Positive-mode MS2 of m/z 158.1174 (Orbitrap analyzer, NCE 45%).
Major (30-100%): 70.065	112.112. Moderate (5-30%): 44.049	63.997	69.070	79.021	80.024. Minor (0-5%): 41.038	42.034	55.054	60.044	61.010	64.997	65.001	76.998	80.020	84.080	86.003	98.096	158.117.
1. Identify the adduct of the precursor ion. [M+H]+
2. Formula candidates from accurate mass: C8H15NO2 (-1.0 ppm)
3. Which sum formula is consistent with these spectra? C8H15NO2
4. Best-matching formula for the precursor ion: C8H16NO2+
5. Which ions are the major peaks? 112.112 C7H14N+; 70.065 C4H8N+; 69.070 C5H9+; 55.054 C4H7+; 44.049 C2H6N+; 42.034 C2H4N+
6. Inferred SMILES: C1CN(CC(=O)O)CCC1C
